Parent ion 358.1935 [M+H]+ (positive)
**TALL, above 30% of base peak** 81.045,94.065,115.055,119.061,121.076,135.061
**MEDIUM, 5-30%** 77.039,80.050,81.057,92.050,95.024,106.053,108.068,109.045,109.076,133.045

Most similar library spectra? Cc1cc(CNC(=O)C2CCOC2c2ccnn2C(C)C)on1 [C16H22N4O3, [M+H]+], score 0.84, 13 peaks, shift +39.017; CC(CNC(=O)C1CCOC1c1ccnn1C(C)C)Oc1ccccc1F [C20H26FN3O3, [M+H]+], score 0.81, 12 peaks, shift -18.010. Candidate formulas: C15H27F4N3S (+0.1 ppm), C20H24FN3O2 (+2.7 ppm), C13H32N3O4PS (+3.1 ppm), C20H27N3OS (-3.5 ppm), C15H27N5O3S (+7.7 ppm); 46 CHNOPSFCl formulas within 10 ppm. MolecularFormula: C20H24FN3O2. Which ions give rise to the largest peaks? 135.061 C9H8F+; 121.076 C7H9N2+; 119.061 C7H7N2+; 115.055 C9H7+; 109.045 C7H6F+; 94.065 C6H8N+; 92.050 C6H6N+; 81.045 C4H5N2+. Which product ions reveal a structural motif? 109.045 = fluorobenzyl, 77.039 = phenyl. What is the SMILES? CC(C)n1nccc1C1OCCC1C(=O)NC1CC1c1ccccc1F. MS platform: Bruker timsTOF Pro 2. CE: 60 eV. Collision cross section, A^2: 188.8.
